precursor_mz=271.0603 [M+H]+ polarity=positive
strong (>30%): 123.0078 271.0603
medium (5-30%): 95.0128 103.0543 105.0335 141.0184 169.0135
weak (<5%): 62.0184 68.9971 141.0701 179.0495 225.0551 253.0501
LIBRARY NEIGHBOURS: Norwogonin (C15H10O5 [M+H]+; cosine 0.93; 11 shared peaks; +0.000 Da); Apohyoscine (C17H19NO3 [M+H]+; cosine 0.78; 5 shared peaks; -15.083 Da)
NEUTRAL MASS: 270.0528
CANDIDATE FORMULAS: C15H10O5 (+0.7 ppm), C8H10N6O3S (-1.8 ppm), C12H11FO6 (-3.5 ppm); 19 CHNOPSFCl formulas within 5 ppm
FORMULA: C15H10O5
FRAGMENTS: 253.0501 C15H9O4+
GROUPS: phenol; benzene ring
SMILES: c12c(O)c(O)c(O)cc1oc(-c1ccccc1)cc2=O
NAME: baicalein
MAIN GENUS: Scutellaria
INSTRUMENT: Orbitrap ID-X
COLLISION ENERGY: merged NCE 20/60
